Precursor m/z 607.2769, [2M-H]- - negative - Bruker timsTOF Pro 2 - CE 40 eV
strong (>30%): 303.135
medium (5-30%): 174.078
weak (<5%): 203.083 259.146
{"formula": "C16H20N2O4", "precursor_ion": "C32H39N4O8-", "smiles": "C(=O)(O)C(Cc1c[nH]c2ccccc12)NC(=O)COC(C)C", "name": "3-(1H-indol-3-yl)-2-[2-(propan-2-yloxy)acetamido]propanoic acid"}
